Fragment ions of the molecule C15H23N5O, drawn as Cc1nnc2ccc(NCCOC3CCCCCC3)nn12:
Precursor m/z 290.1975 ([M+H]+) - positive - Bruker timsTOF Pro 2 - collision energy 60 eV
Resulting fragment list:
- w [<5%]: 94.0406, 79.0295, 121.0636, 122.0710
- m [5-30%]: 194.1042, 80.0499, 98.0604, 176.0939, 150.0782, 106.0527, 134.0592, 107.0602, 108.0562, 162.0780, 95.0480
- s [>30%]: 135.0673
